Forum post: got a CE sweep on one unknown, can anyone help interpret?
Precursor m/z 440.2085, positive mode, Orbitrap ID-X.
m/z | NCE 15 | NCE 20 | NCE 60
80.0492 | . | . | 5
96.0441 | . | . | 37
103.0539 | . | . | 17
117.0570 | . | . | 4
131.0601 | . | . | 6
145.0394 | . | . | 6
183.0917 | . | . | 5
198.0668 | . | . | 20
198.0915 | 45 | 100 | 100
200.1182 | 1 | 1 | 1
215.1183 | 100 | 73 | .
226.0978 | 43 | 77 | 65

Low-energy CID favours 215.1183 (C13H15N2O+), whereas high-energy CID favours 198.0915 (C13H12NO+).
Question: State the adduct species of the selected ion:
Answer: [M+H]+
Question: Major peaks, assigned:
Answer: 226.0978 C13H12N3O+; 215.1183 C13H15N2O+; 198.0915 C13H12NO+; 103.0539 C8H7+; 96.0441 C5H6NO+
Question: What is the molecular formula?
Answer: C26H25N5O2
Question: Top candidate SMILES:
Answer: O=C(Nc1cc(C2CC2)nn1-c1ccccc1)NC(Cn1ccccc1=O)c1ccccc1
